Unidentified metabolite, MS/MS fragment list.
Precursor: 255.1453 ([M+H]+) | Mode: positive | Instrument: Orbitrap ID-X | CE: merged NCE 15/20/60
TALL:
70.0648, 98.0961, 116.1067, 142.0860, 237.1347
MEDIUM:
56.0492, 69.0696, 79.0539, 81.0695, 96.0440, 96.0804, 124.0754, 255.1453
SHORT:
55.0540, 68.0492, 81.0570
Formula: C11H18N4O3
Smiles: Cc1nc(CNC(=O)N2CCCC(C)(O)C2)no1
